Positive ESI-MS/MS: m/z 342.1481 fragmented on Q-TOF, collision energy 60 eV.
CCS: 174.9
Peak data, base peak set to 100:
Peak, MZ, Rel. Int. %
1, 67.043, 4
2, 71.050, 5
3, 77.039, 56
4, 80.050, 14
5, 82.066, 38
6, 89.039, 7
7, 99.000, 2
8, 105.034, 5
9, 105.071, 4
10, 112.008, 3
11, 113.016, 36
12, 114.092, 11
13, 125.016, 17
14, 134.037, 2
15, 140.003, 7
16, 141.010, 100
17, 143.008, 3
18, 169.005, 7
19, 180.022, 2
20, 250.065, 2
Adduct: [M+H]+
Formula: C17H24ClNO4
Smiles: CCOc1c(Cl)cccc1CC(=O)N1CC(OC)CC1COC
Name: 2-(3-chloro-2-ethoxyphenyl)-1-[(2S,4R)-4-methoxy-2-(methoxymethyl)pyrrolidin-1-yl]ethan-1-one
